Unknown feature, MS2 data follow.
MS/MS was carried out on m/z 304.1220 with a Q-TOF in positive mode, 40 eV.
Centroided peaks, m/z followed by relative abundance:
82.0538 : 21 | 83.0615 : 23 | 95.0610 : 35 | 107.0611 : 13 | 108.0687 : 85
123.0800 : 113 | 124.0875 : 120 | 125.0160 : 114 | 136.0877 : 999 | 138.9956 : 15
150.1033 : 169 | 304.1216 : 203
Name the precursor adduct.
[M+H]+
Formula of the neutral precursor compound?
C16H18ClN3O
Enter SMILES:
Cc1cc(N2CCC(O)C2c2ccc(Cl)cc2)nc(C)n1
Any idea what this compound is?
rac-(2R,3R)-2-(4-chlorophenyl)-1-(2,6-dimethylpyrimidin-4-yl)pyrrolidin-3-ol
